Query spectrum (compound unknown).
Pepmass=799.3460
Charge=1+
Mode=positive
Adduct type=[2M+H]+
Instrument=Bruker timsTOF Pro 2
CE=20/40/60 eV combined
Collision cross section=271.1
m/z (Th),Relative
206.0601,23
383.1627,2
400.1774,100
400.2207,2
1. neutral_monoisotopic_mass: 399.1695
2. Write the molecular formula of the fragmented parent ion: C46H43N10O4+
3. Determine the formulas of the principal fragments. 400.1774 C23H22N5O2+, 206.0601 C14H8NO+
4. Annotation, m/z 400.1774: C23H22N5O2+
5. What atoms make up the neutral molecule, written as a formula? C23H21N5O2
6. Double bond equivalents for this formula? 16
7. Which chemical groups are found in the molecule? amide; nitrile; benzene ring; piperidine; pyrazole
8. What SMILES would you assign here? N#Cc1ccccc1-c1ccccc1C(=O)N1CCCC(c2n[nH]cc2C(N)=O)C1
9. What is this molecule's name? 3-(1-{2'-cyano-[1,1'-biphenyl]-2-carbonyl}piperidin-3-yl)-1H-pyrazole-4-carboxamide
